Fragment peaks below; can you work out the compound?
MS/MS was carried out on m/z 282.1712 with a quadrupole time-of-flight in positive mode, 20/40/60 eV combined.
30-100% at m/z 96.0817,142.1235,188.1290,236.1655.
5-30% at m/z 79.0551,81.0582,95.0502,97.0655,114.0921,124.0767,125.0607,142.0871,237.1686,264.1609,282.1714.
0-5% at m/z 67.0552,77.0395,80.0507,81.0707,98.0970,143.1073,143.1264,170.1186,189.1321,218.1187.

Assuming [M+H]+, what neutral mass results? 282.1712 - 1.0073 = 281.1639 Da.
Candidate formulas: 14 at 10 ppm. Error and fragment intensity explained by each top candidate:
C8H23N7O2S +1.9 ppm, 51%
C15H23NO4 +4.3 ppm, 91%
C10H24ClN5O2 +7.4 ppm, 53%
C9H24N5O3P +8.0 ppm, 91%
C10H21F2N5O2 -8.6 ppm, 68%
Parsimony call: C15H23NO4 (+4.3 ppm, RDBE 5) beats C9H24N5O3P, which covers the fragments equally but needs more heteroatom kinds.
Interpreting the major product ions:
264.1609 C15H22NO3+, loss of water (H2O)
236.1655 C14H22NO2+, loss of formic acid (or H2O + CO) (CH2O2)
188.1290 C9H18NO3+, loss of C6H6O
142.1235 C8H16NO+, loss of C7H8O3
142.0871 C7H12NO2+, loss of C8H12O2
125.0607 C7H9O2+, loss of C8H15NO2
114.0921 C6H12NO+, loss of C9H12O3
97.0655 C6H9O+, loss of C9H15NO3
96.0817 C6H10N+, loss of C9H14O4
Annotated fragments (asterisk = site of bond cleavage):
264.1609 *C(=O)C1(NC(=O)C2CC=CC2)CC(OCC)C1(C)C
236.1655 *C1(NC(=O)C2CC=CC2)CC(OCC)C1(C)C
188.1290 *NC1(C(=O)O)CC(OCC)C1(C)C
142.1235 *NC1(*)CC(OCC)C1(C)C
The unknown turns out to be 1-(cyclopent-3-ene-1-amido)-3-ethoxy-2,2-dimethylcyclobutane-1-carboxylic acid; its formula is C15H23NO4 and its SMILES is CCOC1CC(NC(=O)C2CC=CC2)(C(=O)O)C1(C)C.
